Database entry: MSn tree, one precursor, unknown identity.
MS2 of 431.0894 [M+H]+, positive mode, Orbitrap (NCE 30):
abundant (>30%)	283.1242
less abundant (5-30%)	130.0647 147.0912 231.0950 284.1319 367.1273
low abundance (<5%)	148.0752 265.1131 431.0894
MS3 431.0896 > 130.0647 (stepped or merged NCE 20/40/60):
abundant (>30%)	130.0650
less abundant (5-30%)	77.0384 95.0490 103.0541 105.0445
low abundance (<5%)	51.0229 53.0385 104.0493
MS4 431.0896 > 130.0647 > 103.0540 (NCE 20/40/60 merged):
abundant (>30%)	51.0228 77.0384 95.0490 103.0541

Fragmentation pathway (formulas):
C21H20FN2O3S2+ -(C12H12FNO3S2)-> C9H8N+ -(CHN)-> C8H7+
What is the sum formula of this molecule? C21H19FN2O3S2. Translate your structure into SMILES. Fc1ccc(CC(=O)Nc2ccc3c(c2)N(S(=O)(=O)c2cccs2)CCC3)cc1.
